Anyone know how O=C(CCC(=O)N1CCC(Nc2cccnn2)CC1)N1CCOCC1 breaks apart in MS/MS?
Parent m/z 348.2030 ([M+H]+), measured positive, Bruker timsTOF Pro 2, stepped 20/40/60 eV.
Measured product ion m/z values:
strong (>30%): 162.1035 [C9H12N3+] 170.0820 [C8H12NO3+] 261.1358 [C13H17N4O2+] 348.2041 [C17H26N5O3+]
medium (5-30%): 108.0567 [C5H6N3+] 114.0560 [C5H8NO2+] 134.0723 [C7H8N3+] 142.0873 [C7H12NO2+] 233.1406 [C12H17N4O+]
weak (<5%): 96.0567 [C4H6N3+] 148.0876 [C8H10N3+] 166.0870 [C9H12NO2+]
